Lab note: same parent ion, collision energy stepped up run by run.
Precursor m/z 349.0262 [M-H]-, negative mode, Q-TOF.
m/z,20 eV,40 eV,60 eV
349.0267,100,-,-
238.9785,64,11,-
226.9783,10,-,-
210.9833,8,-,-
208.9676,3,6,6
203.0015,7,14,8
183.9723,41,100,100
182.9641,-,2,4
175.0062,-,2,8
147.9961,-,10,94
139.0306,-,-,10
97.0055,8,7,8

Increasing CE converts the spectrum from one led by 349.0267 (C15H11Cl2N4O2-) to one led by 183.9723 (C8H4Cl2N-).
{"fragments": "238.9785 C10H5Cl2N2O-, 226.9783 C9H5Cl2N2O-, 203.0015 C10H4ClN2O-, 183.9723 C8H4Cl2N-, 147.9961 C8H3ClN-", "formula": "C15H12Cl2N4O2", "smiles": "O=C(NCc1nc(C2CC2)no1)c1[nH]c2ccc(Cl)cc2c1Cl"}
